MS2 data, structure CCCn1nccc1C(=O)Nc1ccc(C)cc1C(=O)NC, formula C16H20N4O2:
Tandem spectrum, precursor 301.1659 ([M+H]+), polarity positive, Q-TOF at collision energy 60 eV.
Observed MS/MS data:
| m/z | rel. int. |
|---|---|
| 77.038 | 148 |
| 79.054 | 21 |
| 95.024 | 999 |
| 104.050 | 196 |
| 106.065 | 69 |
| 134.061 | 36 |
| 160.040 | 122 |
Collision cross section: 176.9
